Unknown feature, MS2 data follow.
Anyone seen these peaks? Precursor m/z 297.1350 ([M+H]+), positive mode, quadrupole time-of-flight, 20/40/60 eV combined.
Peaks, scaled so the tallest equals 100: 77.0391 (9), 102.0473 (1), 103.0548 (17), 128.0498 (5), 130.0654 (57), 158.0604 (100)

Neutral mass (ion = [M+H]+): 297.1350 - 1.0073 = 296.1277 Da.
formula_candidates=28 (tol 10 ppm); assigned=C16H16N4O2; error=+1.3 ppm; rdbe=11
Interpreting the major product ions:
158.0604 C10H8NO+, loss of C6H9N3O
130.0654 C9H8N+, loss of C7H9N3O2
128.0498 C9H6N+, loss of C7H11N3O2
77.0391 C6H5+, loss of C10H12N4O2; phenyl
Which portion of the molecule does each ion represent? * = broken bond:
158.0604 *C(=O)c1cccc2c1ccn2C
130.0654 *c1cccc2c1ccn2C
128.0498 *c1cccc2c1ccn2C
Record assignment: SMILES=Cn1ccc2c(C(=O)NC(c3ncon3)C3CC3)cccc21; formula=C16H16N4O2
Mirror-image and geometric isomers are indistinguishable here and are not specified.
